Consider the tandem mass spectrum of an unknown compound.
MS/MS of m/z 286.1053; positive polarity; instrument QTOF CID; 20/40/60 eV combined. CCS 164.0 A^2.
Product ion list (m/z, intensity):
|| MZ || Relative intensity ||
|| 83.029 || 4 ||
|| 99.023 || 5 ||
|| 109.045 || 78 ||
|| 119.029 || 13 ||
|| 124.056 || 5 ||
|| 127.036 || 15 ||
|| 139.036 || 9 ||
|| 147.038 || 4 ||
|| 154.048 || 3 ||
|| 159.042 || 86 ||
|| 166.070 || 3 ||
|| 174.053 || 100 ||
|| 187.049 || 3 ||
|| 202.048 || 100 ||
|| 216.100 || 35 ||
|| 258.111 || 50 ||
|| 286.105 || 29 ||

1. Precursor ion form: [M+H-H2O]+
2. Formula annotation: C14H16F3NO3
3. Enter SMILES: Cc1ccc(C(F)(F)F)cc1NC(=O)CC(C)(C)C(=O)O
